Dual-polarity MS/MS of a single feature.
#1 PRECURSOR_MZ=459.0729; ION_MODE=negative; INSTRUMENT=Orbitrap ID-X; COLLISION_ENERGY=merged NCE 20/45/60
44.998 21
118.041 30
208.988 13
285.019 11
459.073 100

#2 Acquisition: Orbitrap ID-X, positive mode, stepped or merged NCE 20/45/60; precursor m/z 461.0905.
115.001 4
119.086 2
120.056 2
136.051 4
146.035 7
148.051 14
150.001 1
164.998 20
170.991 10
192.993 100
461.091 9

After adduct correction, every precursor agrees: 460.0802 from 459.0729 as [M-H]-, 460.0832 from 461.0905 as [M+H]+.
Molecular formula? C21H15F3N4O3S. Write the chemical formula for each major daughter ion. from the [M-H]- precursor, 118.041 C6H4N3-. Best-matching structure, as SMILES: O=C(NCc1ccc(S(=O)(=O)c2cccc(C(F)(F)F)c2)cc1)c1cnc2[nH]ncc2c1.
